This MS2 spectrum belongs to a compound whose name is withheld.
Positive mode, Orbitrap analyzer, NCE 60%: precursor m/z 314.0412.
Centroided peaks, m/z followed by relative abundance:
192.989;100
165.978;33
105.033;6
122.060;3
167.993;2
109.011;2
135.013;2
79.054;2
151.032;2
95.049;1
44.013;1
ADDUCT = [M+H]+
FORMULA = C15H11N3OS2
SMILES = O=C(NC(=S)Nc1nc2ccccc2s1)c1ccccc1
